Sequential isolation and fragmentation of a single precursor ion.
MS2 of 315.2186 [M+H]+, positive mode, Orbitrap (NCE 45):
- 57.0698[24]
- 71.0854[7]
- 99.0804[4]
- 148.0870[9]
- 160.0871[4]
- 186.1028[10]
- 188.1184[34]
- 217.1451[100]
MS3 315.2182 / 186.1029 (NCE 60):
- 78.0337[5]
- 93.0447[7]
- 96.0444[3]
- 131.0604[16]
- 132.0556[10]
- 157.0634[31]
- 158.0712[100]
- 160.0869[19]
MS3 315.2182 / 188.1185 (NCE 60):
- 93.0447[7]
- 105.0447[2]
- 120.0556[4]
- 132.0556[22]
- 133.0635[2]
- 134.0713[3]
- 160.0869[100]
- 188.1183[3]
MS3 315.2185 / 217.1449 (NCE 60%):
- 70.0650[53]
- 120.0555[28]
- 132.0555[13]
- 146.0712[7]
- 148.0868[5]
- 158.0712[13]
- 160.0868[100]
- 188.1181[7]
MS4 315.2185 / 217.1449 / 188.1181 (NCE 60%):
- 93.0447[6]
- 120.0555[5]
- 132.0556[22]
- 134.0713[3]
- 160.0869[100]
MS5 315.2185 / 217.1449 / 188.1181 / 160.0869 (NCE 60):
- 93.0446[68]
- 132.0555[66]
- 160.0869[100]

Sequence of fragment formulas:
C18H27N4O+, minus C7H15NO gives C11H12N3+
C18H27N4O+, minus C7H13NO gives C11H14N3+
C18H27N4O+, minus C6H10O gives C12H17N4+, minus CH3N gives C11H14N3+, minus C2H4 gives C9H10N3+
FORMULA	C18H26N4O
NAME	1-(3-{3-ETHYL-3H-IMIDAZO[4,5-B]PYRIDIN-2-YL}PYRROLIDIN-1-YL)-3,3-DIMETHYLBUTAN-1-ONE
SMILES	CCn1c(C2CCN(C(=O)CC(C)(C)C)C2)nc2cccnc21
